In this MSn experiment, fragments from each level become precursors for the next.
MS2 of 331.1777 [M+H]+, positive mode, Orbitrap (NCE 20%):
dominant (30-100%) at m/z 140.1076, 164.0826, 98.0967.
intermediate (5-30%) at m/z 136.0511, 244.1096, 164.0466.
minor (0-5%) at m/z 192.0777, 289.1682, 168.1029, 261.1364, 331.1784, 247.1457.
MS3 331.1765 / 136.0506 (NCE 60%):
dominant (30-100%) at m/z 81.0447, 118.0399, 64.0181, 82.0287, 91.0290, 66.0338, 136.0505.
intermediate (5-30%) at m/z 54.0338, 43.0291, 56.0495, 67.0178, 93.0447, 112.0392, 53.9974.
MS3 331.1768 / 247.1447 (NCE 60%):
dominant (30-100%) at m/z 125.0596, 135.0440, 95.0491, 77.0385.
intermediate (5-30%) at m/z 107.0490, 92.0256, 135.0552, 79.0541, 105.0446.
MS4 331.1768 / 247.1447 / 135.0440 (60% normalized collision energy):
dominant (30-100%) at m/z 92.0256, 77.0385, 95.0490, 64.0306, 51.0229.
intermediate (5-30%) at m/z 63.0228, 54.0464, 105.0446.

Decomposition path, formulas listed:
C17H23N4O3+, minus C11H17NO2 gives C6H6N3O+
formula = C17H22N4O3
smiles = CCOc1ncccc1-c1noc(C(NC(C)=O)C2CCCC2)n1
